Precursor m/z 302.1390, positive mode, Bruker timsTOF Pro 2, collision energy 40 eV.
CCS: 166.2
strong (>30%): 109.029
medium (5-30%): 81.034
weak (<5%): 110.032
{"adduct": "[M+H]+", "formula": "C17H19NO4", "fragments": "109.029 C6H5O2+; 81.034 C5H5O+", "smiles": "COC(=O)CCN(C(=O)c1coc(C)c1)c1ccccc1C", "name": "methyl 3-[1-(5-methylfuran-3-yl)-N-(2-methylphenyl)formamido]propanoate"}
